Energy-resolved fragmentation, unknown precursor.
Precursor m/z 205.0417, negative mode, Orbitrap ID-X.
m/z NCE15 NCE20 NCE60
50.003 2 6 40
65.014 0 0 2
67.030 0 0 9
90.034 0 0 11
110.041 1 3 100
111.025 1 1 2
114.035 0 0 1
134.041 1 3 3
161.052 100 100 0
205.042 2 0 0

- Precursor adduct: [M-H]-
- Molecular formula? C10H7FN2O2
- Output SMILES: O=C(O)c1cc(F)ccc1-n1ccnc1
